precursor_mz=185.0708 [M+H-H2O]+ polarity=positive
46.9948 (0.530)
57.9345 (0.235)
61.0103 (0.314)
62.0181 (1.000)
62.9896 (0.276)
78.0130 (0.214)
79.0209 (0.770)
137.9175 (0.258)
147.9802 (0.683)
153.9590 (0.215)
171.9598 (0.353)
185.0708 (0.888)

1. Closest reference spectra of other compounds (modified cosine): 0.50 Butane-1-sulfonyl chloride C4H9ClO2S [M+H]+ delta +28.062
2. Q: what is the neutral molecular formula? C11H10N2O2
3. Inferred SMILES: c1ccc(C(=O)O)n1Cc1ccncc1
4. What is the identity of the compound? 1-(pyridin-4-ylmethyl)-1H-pyrrole-2-carboxylic acid
5. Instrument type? Orbitrap ID-X
6. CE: NCE 20/45/60 merged
